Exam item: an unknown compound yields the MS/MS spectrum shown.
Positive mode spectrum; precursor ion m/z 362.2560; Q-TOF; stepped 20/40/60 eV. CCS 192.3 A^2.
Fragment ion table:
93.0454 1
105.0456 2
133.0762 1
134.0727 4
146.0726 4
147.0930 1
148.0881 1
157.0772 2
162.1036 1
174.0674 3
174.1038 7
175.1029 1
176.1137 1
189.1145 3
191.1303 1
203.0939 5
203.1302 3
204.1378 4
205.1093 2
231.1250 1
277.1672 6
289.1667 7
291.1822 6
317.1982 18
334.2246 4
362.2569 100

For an [M+H]+ ion, the uncharged species has mass 362.2560 - 1.0073 = 361.2487 Da.
13 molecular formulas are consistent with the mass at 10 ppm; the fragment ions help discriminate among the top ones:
C19H31N5O2 +2.6 ppm, 96%
C19H39NOS2 +3.9 ppm, 56%
C14H32ClN9 +5.0 ppm, 58%
Of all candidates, C19H31N5O2 explains the product ions best (+2.6 ppm, RDBE 7).
The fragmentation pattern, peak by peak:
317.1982 C17H25N4O2+, loss of dimethylamine or ethylamine (C2H7N)
291.1822 C15H23N4O2+, loss of C4H9N
289.1667 C15H21N4O2+, loss of C4H11N
277.1672 C14H21N4O2+, loss of C5H11N
174.1038 C10H12N3+, loss of C9H20N2O2
This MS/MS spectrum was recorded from COCC1(C)CN(C(=O)c2nc(C)c(C)c(N3CCC(N(C)C)C3)n2)C1, which has the formula C19H31N5O2.
